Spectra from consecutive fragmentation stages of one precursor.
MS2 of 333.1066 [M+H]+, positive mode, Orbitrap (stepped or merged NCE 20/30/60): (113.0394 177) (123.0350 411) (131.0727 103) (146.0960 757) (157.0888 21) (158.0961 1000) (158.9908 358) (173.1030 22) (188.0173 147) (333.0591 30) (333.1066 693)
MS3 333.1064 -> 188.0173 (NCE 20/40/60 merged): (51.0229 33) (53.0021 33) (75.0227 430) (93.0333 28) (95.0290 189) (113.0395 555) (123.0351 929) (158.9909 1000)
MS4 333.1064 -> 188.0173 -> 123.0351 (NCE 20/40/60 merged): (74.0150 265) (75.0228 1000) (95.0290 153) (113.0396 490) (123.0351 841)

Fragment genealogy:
C17H18FN2O2S+ -(C10H11N)-> C7H7FNO2S+
- Empirical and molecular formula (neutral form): C17H17FN2O2S
- Annotation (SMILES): Cc1cc2cc(CNS(=O)(=O)c3ccc(F)cc3)ccc2n1C
